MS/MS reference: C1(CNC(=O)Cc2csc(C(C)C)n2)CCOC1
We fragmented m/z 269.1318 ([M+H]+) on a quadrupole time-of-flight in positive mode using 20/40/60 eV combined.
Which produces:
70.995 0.23
85.065 0.06
102.092 0.05
140.054 0.80
142.050 0.04
167.065 0.08
168.049 0.20
269.133 1.00
Ion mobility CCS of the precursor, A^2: 162.6
